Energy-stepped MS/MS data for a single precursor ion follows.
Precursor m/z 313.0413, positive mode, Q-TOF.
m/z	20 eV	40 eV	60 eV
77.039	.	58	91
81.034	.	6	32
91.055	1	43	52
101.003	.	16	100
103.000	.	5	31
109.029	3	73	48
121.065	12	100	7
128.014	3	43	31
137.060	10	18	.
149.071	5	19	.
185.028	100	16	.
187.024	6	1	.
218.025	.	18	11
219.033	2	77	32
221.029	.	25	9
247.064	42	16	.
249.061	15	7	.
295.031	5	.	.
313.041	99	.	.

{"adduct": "[M+H]+", "formula": "C13H13ClN2O3S", "smiles": "CCOc1ccc(S(=O)(=O)Nc2ccc(Cl)cn2)cc1"}
